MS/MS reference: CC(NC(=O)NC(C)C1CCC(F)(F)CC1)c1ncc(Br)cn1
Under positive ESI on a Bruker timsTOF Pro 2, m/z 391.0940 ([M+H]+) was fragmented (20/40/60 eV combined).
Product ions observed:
105.046 40
106.053 67 C6H6N2+
127.092 43 C8H12F+
184.971 999 C6H6BrN2+
201.998 755 C6H9BrN3+
227.976 43 C7H7BrN3O+
